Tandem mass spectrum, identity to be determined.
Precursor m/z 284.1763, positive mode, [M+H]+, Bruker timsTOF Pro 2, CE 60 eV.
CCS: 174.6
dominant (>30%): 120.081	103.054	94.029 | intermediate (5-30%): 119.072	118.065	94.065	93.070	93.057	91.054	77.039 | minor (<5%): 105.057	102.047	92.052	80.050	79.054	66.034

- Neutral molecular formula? C17H21N3O
- Structure, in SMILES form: C1CCCN1CCc1ccc(NC(=O)c2cc[nH]c2)cc1
